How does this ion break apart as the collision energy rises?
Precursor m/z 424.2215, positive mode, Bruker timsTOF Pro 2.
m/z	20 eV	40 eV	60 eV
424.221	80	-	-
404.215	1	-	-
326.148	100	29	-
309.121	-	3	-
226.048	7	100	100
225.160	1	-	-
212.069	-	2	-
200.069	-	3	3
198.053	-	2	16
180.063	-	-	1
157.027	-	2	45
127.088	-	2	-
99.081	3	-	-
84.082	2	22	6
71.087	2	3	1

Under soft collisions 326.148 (C16H19F3N3O+) leads; under hard collisions 226.048 (C11H7F3NO+) leads.
Give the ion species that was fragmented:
[M+H]+
Fragment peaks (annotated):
326.148 C16H19F3N3O+, 226.048 C11H7F3NO+, 198.053 C10H7F3N+, 84.082 C5H10N+
Which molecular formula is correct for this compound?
C22H28F3N3O2
Library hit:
N-[1-(2-ethylbutanoyl)piperidin-4-yl]-1-methyl-5-(trifluoromethyl)-1H-indole-2-carboxamide
Q: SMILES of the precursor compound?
CCC(CC)C(=O)N1CCC(NC(=O)c2cc3cc(C(F)(F)F)ccc3n2C)CC1
